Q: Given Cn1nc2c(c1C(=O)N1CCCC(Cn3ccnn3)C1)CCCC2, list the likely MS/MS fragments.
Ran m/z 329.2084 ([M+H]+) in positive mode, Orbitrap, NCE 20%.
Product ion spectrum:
# major, over 30%
329.208,163.087,193.108
# moderate, 5 to 30%
260.176,112.087
